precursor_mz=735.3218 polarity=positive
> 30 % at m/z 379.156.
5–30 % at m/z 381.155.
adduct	[2M+Na]+
formula	C19H24N4OS
fragments	379.156 C19H24N4NaOS+
instrument	Bruker timsTOF Pro 2
collision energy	20/40/60 eV combined
ccs	267.3
